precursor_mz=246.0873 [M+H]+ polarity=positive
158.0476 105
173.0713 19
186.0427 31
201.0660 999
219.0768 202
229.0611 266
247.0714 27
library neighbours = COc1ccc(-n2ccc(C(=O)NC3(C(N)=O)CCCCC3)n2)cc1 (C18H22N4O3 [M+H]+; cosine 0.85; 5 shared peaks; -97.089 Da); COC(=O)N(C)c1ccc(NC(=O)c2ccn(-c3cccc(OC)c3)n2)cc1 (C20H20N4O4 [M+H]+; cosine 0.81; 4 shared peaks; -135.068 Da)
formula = C12H11N3O3
class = Pyridines and derivatives / Bipyridines and oligopyridines
smiles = COc1cc(C(N)=O)nc(-c2ccccn2)c1O
name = Dipyrimicin B
instrument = Orbitrap ID-X
collision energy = 30% (normalized)
